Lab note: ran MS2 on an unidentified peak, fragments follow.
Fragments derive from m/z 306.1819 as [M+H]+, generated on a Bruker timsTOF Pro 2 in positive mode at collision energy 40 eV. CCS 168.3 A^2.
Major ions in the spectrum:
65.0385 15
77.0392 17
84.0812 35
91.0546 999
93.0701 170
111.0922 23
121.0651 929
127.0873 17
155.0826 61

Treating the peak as [M+H]+ leaves a neutral of 306.1819 - 1.0073 = 305.1746 Da.
For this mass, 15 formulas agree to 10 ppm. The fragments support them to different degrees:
C9H23N9OS 0.0 ppm, 100%
C16H23N3O3 +2.2 ppm, 100%
C10H24N7O2P +5.6 ppm, 100%
C14H20FN7 -5.9 ppm, 97%
C9H20FN9O2 +7.3 ppm, 100%
Fragment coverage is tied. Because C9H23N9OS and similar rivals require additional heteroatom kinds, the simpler C16H23N3O3 is chosen (+2.2 ppm; RDBE 7).
With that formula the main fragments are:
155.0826 C7H11N2O2+, loss of C9H13NO
121.0651 C8H9O+, loss of C8H15N3O2
93.0701 C7H9+, loss of C9H15N3O3
91.0546 C7H7+, loss of C9H17N3O3; benzyl/tropylium
84.0812 C5H10N+, loss of C11H14N2O3
Likely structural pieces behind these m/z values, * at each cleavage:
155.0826 *C(=O)NC1CCCCNC1=O
121.0651 *Cc1ccccc1OC
93.0701 *Cc1ccccc1*
91.0546 *Cc1ccccc1*
Output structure O(C)c1ccccc1CN(C)C(=O)NC1CCCCNC1=O, formula C16H23N3O3.
